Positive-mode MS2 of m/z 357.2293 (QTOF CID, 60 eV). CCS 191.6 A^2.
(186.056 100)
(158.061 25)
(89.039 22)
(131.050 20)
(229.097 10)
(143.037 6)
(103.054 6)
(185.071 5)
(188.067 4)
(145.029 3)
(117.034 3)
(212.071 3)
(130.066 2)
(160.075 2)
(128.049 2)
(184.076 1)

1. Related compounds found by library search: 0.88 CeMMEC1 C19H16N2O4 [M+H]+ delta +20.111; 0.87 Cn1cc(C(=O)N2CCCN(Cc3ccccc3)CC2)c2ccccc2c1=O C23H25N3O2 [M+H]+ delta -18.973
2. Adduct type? [M+H]+
3. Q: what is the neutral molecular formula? C20H28N4O2
4. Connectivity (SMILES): CN1CCN(CCNC(=O)c2cn(C)c(=O)c3ccccc23)CC1(C)C
5. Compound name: 2-methyl-1-oxo-N-[2-(3,3,4-trimethylpiperazin-1-yl)ethyl]-1,2-dihydroisoquinoline-4-carboxamide
